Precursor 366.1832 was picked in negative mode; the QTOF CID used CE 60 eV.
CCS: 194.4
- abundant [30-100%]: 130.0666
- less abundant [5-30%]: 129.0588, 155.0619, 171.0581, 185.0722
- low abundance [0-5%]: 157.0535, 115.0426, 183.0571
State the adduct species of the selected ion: [M-H]-. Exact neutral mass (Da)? 367.1896. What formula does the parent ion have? C21H24N3O3-. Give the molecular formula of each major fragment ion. 185.0722 C11H9N2O-; 171.0581 C10H7N2O-; 155.0619 C10H7N2-; 130.0666 C9H8N-; 129.0588 C9H7N-. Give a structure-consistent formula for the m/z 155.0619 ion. C10H7N2-. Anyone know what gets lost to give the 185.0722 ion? C10H15NO2. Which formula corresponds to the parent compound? C21H25N3O3. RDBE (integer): 11. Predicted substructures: amide; tertiary amine; benzene ring; indole; morpholine; furan. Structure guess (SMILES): Cc1ccc(C(CNC(=O)c2c(C)[nH]c3ccccc23)N2CCOCC2)o1. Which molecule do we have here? 2-methyl-N-[2-(5-methylfuran-2-yl)-2-(morpholin-4-yl)ethyl]-1H-indole-3-carboxamide.
